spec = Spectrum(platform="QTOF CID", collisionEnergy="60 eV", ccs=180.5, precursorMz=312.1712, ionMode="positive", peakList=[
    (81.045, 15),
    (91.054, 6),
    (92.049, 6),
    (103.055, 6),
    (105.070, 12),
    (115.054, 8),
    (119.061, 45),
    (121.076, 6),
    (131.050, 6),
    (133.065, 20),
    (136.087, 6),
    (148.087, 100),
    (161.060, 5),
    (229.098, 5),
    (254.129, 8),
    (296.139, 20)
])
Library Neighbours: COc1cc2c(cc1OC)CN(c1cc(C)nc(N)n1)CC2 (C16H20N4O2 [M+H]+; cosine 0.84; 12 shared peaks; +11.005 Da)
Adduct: [M+H]+
Candidate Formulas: C12H27Cl2N5 (-1.4 ppm), C18H21N3O2 (+1.8 ppm), C8H19F2N9O2 (+3.0 ppm); 26 CHNOPSFCl formulas within 10 ppm
Formula: C18H21N3O2
Fragments: 296.139 C17H18N3O2+, 148.087 C8H10N3+, 133.065 C9H9O+, 119.061 C7H7N2+, 81.045 C4H5N2+
Diagnostic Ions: 91.054 = benzyl/tropylium
Groups: methoxy, benzene ring, pyrimidine
Smiles: n1ccc(N2CCc3cc(OC)c(OC)cc3C2)nc1C1CC1
